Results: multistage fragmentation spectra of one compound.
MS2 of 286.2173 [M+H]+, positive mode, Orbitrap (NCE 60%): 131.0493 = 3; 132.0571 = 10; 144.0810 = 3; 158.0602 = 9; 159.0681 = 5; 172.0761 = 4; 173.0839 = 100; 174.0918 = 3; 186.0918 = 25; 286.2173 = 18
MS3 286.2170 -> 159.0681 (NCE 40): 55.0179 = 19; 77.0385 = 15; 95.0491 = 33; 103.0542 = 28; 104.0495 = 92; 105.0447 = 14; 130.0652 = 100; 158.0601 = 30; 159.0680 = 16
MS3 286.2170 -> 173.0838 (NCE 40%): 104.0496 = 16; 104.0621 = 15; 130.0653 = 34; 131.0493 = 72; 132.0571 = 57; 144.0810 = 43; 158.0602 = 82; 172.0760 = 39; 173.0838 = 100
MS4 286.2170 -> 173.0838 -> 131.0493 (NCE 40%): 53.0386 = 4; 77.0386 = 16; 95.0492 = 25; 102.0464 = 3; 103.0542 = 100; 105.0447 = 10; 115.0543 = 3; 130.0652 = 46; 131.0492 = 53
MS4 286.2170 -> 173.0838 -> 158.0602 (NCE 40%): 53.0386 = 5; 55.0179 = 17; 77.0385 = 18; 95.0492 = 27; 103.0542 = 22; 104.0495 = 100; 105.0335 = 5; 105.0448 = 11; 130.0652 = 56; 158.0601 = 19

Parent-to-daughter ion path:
C19H28NO+ -(C9H19)-> C10H9NO+
C19H28NO+ -(C8H17)-> C11H11NO+ -(C2H4N)-> C9H7O+
C19H28NO+ -(C8H17)-> C11H11NO+ -(CH3)-> C10H8NO+
FORMULA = C19H27NO
SMILES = CCCCCCCCCc1cc(=O)c2ccccc2n1C
NAME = 1-Methyl-2-nonylquinolin-4(1H)-one
REPORTED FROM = Tetradium ruticarpum, Ruta graveolens
